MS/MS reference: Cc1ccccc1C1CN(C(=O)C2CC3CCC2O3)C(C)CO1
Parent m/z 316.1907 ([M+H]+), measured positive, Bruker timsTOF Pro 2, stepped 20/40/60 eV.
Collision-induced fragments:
Product m/z & abundance & annotation \\
316.1908 & 1.00 & C19H26NO3+ \\
192.1384 & 0.58 & C12H18NO+ \\
79.0547 & 0.33 & C6H7+ \\
81.0340 & 0.20 & C5H5O+ \\
134.0965 & 0.16 & C9H12N+ \\
77.0388 & 0.15 & C6H5+ \\
183.1013 & 0.14 & C10H15O3+ \\
97.0654 & 0.12 & C6H9O+ \\
CCS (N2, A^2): 168.9
